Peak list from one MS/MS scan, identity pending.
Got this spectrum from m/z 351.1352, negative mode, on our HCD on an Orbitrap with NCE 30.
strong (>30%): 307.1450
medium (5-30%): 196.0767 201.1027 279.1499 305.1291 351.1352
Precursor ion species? [M-H]-. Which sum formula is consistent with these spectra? C20H20N2O4. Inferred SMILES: O=C(O)c1cccc(C(=O)Nc2cccc(C(=O)N3CCCCC3)c2)c1.
